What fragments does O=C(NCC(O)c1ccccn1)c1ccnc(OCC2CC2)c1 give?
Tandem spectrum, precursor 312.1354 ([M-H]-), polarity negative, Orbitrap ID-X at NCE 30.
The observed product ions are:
# ++ 5-30%
276.0544 135.0554 [C7H7N2O-] 120.0448 [C7H6NO-] 108.0448 [C6H6NO-]
# +++ 30-100%
312.1342 [C17H18N3O3-] 233.0921 [C12H13N2O3-] 205.0973 [C11H13N2O2-] 191.0817 [C10H11N2O2-] 94.0292 [C5H4NO-] 41.9980 [CNO-]
